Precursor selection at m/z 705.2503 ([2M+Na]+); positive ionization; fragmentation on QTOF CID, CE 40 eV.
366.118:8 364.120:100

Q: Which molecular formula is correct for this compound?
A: C16H23NO5S
Q: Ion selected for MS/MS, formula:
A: C32H46N2NaO10S2+
